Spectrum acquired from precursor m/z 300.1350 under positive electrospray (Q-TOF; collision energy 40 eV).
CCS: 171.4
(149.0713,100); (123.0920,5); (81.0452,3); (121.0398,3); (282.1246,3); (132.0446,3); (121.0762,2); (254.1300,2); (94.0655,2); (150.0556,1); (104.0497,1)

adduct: [M+H]+
formula: C16H17N3O3
fragments: 149.0713 C8H9N2O+; 123.0920 C7H11N2+; 121.0398 C6H5N2O+; 81.0452 C4H5N2+
groups: carboxylic acid; amide; benzene ring; pyrazole
smiles: Cc1ccc(NC(=O)c2cnn3c2CCCC3)cc1C(=O)O
name: 2-methyl-5-{4H,5H,6H,7H-pyrazolo[1,5-a]pyridine-3-amido}benzoic acid
